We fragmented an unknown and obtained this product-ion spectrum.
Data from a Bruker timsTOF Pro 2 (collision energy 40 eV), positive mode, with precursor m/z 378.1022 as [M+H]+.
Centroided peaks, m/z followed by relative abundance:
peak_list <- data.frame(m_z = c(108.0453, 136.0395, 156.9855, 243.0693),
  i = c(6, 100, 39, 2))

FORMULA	C18H17ClFN3O3
NAME	5-[4-(4-chloro-2-fluorobenzoyl)piperazine-1-carbonyl]-4-methyl-1,2-dihydropyridin-2-one
SMILES	Cc1cc(=O)[nH]cc1C(=O)N1CCN(C(=O)c2ccc(Cl)cc2F)CC1
